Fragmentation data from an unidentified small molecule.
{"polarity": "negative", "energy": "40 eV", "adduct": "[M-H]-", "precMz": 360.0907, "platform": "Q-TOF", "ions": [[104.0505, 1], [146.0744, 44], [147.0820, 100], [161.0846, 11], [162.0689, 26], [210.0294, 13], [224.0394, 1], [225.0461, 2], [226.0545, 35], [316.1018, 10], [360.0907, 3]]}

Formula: C18H19NO5S
Smiles: CC1(C)Cc2cc(S(=O)(=O)NCc3ccc(C(=O)O)cc3)ccc2O1
Name: 4-[(2,2-dimethyl-2,3-dihydro-1-benzofuran-5-sulfonamido)methyl]benzoic acid
